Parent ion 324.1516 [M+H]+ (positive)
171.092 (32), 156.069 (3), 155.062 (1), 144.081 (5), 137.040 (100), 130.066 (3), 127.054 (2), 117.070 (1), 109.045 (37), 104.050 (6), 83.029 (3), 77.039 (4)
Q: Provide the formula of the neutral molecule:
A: C19H18FN3O
Q: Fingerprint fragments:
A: 109.045 = fluorobenzyl; 77.039 = phenyl
Q: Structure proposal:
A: c1(F)cc(C(=O)NCCc2cnn(-c3ccccc3)c2)ccc1C
Q: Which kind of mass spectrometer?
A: Bruker timsTOF Pro 2
Q: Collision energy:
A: 40 eV
Q: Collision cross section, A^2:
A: 178.3
